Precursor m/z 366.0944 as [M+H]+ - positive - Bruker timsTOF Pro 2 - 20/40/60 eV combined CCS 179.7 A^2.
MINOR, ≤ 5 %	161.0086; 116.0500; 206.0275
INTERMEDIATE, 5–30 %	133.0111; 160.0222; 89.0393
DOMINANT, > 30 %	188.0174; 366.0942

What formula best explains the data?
C16H19N3O3S2
Suggested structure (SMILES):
CCNS(=O)(=O)C1CCN(C(=O)c2ncsc2-c2ccccc2)C1
Common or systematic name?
N-ethyl-1-(5-phenyl-1,3-thiazole-4-carbonyl)pyrrolidine-3-sulfonamide
